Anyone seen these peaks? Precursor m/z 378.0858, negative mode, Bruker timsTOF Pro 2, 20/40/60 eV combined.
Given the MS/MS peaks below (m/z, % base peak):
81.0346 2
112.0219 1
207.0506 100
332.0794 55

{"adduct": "[M+HCOO]-", "formula": "C12H14F3N5OS", "precursor_ion": "C13H15F3N5O3S-", "groups": "urea, pyrazole, thiazole, trifluoromethyl", "smiles": "C(F)(F)(F)Cn1cc(NC(=O)NCCc2ncc(C)s2)cn1", "name": "3-[2-(5-methyl-1,3-thiazol-2-yl)ethyl]-1-[1-(2,2,2-trifluoroethyl)-1H-pyrazol-4-yl]urea"}
